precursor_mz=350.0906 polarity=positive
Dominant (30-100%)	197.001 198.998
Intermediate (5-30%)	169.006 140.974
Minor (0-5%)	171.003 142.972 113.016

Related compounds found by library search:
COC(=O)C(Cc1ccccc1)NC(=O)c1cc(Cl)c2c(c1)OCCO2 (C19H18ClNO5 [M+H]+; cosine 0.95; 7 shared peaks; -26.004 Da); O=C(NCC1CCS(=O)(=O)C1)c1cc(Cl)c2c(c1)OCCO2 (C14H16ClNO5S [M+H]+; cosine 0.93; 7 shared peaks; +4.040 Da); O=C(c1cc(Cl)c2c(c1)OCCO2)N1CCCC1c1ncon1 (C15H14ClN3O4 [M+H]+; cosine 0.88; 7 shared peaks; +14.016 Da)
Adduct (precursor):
[M+H]+
Monoisotopic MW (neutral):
349.0829
Predicted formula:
C16H16ClN3O4
Major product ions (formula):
197.001 C9H6ClO3+; 169.006 C8H6ClO2+; 140.974 C6H2ClO2+
Propose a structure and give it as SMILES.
c12c(Cl)cc(C(=O)N3CCCC3c3noc(C)n3)cc1OCCO2
MS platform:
Bruker timsTOF Pro 2
Collision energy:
40 eV
CCS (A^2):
179.8
